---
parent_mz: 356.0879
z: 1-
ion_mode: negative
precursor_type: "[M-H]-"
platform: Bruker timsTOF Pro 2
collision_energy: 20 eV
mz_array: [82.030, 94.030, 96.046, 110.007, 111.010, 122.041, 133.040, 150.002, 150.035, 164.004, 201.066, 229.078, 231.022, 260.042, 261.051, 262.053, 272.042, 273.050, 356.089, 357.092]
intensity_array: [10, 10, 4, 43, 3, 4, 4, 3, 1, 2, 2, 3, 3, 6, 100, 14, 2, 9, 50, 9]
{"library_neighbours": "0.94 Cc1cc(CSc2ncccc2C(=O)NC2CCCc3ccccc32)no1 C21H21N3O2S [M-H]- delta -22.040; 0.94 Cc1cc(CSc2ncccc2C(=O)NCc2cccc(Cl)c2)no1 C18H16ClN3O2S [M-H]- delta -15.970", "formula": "C18H16FN3O2S", "precursor_ion": "C18H15FN3O2S-", "fragments": "261.051 C13H10FN2OS-; 133.040 C7H5N2O-; 110.007 C5H4NS-; 94.030 C5H4NO-; 82.030 C4H4NO-", "smiles": "Cc1cc(CSc2ncccc2C(=O)NCc2ccc(F)cc2)no1"}
